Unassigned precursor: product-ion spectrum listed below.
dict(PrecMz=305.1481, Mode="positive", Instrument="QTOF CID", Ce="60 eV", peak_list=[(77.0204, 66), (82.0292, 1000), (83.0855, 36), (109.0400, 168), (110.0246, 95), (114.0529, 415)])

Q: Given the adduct [M+H]+, what is the neutral mass? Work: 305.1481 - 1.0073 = 304.1408 Da.
Of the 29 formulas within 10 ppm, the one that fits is C14H19F3N2O2 (+3.2 ppm, RDBE 5).
Annotated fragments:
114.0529 C3H7F3N+, loss of C11H13NO2
110.0246 C5H4NO2+, loss of C9H16F3N
109.0400 C5H5N2O+, loss of C9H15F3O
82.0292 C4H4NO+, loss of C10H16F3NO
77.0204 C3H3F2+, loss of C11H17FN2O2
Structural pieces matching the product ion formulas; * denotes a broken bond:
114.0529 *N(*)CCC(F)(F)F
110.0246 *C(=O)Cc1ccon1
82.0292 *Cc1ccon1
Final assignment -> N-cyclohexyl-2-(1,2-oxazol-3-yl)-N-(3,3,3-trifluoropropyl)acetamide, C14H19F3N2O2, O=C(Cc1ccon1)N(CCC(F)(F)F)C1CCCCC1
